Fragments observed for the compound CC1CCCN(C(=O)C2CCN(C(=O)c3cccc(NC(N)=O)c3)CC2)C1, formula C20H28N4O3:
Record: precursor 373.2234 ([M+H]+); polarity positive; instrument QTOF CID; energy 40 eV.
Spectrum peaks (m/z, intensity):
+++, 30-100%: 163.0508	146.0241
++, 5-30%: 100.1124	120.0451	135.0558
+, 0-5%: 118.0294	92.0496	229.0962	204.0779	246.1236
Ion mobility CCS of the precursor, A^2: 192.5
